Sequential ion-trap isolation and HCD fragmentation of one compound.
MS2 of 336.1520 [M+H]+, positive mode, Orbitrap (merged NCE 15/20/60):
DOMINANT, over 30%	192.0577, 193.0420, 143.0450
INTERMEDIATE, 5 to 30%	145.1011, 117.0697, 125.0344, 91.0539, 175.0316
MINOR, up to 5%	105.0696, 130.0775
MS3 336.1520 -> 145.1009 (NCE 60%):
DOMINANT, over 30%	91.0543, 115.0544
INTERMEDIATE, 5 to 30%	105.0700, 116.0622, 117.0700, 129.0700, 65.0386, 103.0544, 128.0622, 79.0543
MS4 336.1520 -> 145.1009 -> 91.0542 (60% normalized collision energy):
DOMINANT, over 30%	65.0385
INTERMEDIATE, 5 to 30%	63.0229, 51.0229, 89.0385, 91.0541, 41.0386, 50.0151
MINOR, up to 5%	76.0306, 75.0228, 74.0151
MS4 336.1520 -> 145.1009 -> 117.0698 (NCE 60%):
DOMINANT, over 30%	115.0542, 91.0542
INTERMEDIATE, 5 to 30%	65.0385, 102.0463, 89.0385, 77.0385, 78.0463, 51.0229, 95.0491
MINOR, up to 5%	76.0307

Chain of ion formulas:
C17H20F2N3O2+ -(C6H7F2N3O2)-> C11H13+ -(C4H6)-> C7H7+
C17H20F2N3O2+ -(C6H7F2N3O2)-> C11H13+ -(C2H4)-> C9H9+
Formula	C17H19F2N3O2
Smiles	Cn1nc(C(=O)NC2(C)CCCc3ccccc32)cc1OC(F)F
